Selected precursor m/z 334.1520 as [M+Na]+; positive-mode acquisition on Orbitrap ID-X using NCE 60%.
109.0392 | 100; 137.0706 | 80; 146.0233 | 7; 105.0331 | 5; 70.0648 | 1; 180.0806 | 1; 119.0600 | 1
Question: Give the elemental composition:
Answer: C18H21N3O2
Question: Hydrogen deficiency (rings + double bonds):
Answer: 10
